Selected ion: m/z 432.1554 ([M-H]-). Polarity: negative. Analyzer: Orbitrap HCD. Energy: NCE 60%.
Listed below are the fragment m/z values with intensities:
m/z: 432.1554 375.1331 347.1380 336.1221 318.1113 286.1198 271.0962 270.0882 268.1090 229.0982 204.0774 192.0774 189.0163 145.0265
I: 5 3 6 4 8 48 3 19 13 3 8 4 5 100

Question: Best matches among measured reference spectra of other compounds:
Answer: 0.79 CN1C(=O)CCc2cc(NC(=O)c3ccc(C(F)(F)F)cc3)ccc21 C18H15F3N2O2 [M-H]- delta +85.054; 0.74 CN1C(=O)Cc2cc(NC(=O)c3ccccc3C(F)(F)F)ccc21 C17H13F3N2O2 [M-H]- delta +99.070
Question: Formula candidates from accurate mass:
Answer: C19H32ClN3O2S2 (+0.5 ppm), C22H22F3N3O3 (+3.1 ppm), C24H29ClFNOS (-3.6 ppm), C13H28FN5O8S (-3.7 ppm); 91 CHNOPSFCl formulas within 5 ppm
Question: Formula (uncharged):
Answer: C22H22F3N3O3
Question: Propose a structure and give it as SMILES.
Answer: Cn1c2c(c(=O)n(C)c1=O)C(c1ccc(C(F)(F)F)cc1)C1=C(CC(C)(C)CC1=O)N2
